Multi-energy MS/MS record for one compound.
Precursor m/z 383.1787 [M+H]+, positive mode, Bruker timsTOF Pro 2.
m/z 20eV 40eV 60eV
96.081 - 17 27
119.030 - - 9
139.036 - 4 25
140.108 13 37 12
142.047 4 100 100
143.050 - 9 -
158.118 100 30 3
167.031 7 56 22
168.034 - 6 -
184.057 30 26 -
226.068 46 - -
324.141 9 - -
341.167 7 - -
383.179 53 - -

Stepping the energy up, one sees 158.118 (C8H16NO2+) lose its lead to 142.047 (C7H6F2N+).
FORMULA	C19H24F2N2O4
SMILES	C(CC1CCCN(C(=O)CC(NC(C)=O)c2c(F)cccc2F)C1)C(=O)O
